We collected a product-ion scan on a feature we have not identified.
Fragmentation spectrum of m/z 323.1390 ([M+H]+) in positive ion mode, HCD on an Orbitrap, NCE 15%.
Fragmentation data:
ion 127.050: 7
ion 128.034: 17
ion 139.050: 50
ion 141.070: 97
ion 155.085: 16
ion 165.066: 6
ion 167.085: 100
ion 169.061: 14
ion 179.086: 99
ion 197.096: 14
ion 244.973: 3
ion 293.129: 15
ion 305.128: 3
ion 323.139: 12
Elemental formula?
C19H18N2O3
Propose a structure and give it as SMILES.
Cc1nc(C(=O)N2CC(OCc3cccc4ccccc34)C2)co1
